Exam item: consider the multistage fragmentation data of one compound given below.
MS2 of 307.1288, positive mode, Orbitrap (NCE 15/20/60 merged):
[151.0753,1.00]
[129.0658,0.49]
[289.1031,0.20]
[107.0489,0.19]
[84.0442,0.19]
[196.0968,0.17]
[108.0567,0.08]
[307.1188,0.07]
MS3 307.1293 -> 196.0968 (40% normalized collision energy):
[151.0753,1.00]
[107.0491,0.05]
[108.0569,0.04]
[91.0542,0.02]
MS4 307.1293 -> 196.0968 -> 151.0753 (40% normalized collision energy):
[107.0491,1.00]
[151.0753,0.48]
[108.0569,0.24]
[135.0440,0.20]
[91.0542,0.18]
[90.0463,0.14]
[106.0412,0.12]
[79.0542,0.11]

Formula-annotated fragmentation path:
C15H19N2O5+ -(C5H5NO2)-> C10H14NO3+ -(CH3NO)-> C9H11O2+
1. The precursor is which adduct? [M+H]+
2. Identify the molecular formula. C15H18N2O5
3. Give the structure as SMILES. COc1ccc(CC(=O)NC2CCC(=O)NC2=O)cc1OC
